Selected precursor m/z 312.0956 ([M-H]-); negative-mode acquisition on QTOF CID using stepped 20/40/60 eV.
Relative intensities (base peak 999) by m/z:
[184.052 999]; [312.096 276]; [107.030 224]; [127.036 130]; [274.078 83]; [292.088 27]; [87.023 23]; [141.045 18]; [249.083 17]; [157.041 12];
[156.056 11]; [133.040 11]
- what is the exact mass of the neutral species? 313.1027
- Candidate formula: C17H13F2N3O
- Key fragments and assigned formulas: 274.078 C17H9FN3-, 184.052 C10H6N3O-, 127.036 C7H5F2-, 107.030 C7H4F-
- Compound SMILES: Cc1cc(F)c(C(=O)Nc2ccccc2-c2ncc[nH]2)cc1F
